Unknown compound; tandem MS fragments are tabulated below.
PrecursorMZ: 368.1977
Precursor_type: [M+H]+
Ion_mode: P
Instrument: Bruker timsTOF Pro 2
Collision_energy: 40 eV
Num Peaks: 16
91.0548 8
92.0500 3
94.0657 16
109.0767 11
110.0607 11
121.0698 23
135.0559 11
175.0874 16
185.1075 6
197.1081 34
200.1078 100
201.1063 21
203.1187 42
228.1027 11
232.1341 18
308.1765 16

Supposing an [M+H]+ ion, M works out to 368.1977 - 1.0073 = 367.1904 Da.
46 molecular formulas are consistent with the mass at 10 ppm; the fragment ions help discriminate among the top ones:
C21H25N3O3 +2.3 ppm, 86%
C15H26N7O2P +5.1 ppm, 86%
C14H22FN9O2 +6.5 ppm, 87%
Result: C21H25N3O3 (+2.3 ppm, RDBE 11). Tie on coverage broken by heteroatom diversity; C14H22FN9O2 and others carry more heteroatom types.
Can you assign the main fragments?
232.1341 C14H18NO2+, loss of C7H8N2O
203.1187 C12H15N2O+, loss of C9H11NO2
200.1078 C13H14NO+, loss of C8H12N2O2
197.1081 C13H13N2+, loss of C8H13NO3
175.0874 C10H11N2O+, loss of C11H15NO2
Hence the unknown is COC(C(=O)N1CCCC(C(=O)Nc2cccc(C)n2)C1)c1ccccc1, corresponding to C21H25N3O3.
